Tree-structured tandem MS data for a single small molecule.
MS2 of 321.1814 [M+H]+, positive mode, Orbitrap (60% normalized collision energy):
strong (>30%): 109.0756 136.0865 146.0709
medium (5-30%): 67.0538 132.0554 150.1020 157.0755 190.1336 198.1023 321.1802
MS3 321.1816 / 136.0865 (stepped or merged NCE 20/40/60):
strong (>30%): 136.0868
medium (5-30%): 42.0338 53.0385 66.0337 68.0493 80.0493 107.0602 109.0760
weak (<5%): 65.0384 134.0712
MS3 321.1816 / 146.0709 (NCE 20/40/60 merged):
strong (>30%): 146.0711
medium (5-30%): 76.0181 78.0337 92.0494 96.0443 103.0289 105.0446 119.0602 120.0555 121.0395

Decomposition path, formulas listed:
C18H21N6+, minus C11H11N3 gives C7H10N3+
C18H21N6+, minus C10H13N3 gives C8H8N3+
FORMULA	C18H20N6
SMILES	Cc1ccc(N2CC(N(C)c3nc4ccccc4nc3C)C2)nn1
